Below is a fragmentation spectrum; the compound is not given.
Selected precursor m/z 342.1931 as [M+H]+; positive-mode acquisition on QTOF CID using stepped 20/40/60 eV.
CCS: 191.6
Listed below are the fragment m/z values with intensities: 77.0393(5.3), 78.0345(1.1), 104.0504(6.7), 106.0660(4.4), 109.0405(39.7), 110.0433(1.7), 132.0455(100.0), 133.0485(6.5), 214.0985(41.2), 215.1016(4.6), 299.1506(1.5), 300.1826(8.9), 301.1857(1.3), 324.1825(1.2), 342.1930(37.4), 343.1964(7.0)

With [M+H]+ as the ion type, we get M = 342.1931 - 1.0073 = 341.1858.
Formula: C18H23N5O2, +1.9 ppm, RDBE 10 (one of 33 candidates at 10 ppm).
Peak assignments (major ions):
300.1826 C16H22N5O+, loss of ketene (C2H2O)
214.0985 C12H12N3O+, loss of C6H12N2O
132.0455 C8H6NO+, loss of C10H18N4O
109.0405 C5H5N2O+, loss of C13H19N3O
106.0660 C7H8N+, loss of C11H16N4O2
104.0504 C7H6N+, loss of C11H18N4O2
77.0393 C6H5+, loss of C12H19N5O2; phenyl
Candidate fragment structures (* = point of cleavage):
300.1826 *N1CCN(Cc2cccc(NC(=O)c3cnn(C)c3)c2)CC1
214.0985 *Cc1cccc(NC(=O)c2cnn(C)c2)c1
132.0455 *Cc1cccc(NC(*)=O)c1
109.0405 *C(=O)c1cnn(C)c1
Final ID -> CC(=O)N1CCN(Cc2cccc(NC(=O)c3cnn(C)c3)c2)CC1 | C18H23N5O2
